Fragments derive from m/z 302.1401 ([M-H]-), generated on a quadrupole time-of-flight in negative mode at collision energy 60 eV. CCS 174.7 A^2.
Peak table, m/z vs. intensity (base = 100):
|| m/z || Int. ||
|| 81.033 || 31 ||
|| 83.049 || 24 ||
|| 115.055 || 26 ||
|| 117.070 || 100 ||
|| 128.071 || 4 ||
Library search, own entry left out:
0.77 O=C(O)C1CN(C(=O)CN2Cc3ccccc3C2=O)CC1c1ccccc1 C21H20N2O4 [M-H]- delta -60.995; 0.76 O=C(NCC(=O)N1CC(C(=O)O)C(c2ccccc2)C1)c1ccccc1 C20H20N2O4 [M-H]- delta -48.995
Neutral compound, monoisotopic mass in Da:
303.1471
From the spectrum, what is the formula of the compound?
C17H21NO4
Which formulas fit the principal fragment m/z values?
128.071 C6H10NO2-; 117.070 C9H9-; 115.055 C9H7-; 83.049 C5H7O-; 81.033 C5H5O-
Which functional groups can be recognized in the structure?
carboxylic acid; amide; alcohol; benzene ring; pyrrolidine
Structural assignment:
O=C(O)C1CN(C(=O)C2(O)CCCC2)CC1c1ccccc1
